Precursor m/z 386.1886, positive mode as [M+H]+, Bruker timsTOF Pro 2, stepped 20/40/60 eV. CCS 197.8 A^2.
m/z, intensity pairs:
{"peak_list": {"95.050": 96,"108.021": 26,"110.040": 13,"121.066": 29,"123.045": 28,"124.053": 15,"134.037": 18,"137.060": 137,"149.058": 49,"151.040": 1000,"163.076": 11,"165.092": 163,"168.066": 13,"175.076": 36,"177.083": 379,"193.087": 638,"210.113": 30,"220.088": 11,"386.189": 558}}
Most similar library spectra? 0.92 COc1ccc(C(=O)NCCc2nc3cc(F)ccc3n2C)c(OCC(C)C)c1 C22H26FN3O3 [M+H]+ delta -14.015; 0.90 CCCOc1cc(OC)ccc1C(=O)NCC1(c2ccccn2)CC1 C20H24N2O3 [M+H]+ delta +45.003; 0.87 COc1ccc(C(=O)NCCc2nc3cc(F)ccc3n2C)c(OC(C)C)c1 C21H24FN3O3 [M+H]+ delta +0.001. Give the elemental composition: C21H24FN3O3. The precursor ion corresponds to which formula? C21H25FN3O3+. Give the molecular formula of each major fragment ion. 193.087 C11H13O3+; 177.083 C10H10FN2+; 151.040 C8H7O3+; 149.058 C9H9O2+; 137.060 C8H9O2+. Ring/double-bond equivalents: 11. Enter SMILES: CCCOc1cc(OC)ccc1C(=O)NCCc1nc2cc(F)ccc2n1C.
